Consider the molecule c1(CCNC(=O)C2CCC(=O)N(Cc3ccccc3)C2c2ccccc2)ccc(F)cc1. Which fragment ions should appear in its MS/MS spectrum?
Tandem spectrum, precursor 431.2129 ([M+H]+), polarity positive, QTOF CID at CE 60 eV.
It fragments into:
77.039 / 24 C6H5+
91.055 / 1000 C7H7+
103.055 / 121 C8H7+
115.055 / 20 C9H7+
117.070 / 41 C9H9+
123.061 / 158 C8H8F+
129.070 / 22
143.050 / 49
